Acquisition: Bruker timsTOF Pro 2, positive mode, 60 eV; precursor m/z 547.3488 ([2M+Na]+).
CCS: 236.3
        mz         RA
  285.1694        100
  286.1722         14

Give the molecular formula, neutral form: C14H22N4O
Anyone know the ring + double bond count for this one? 6
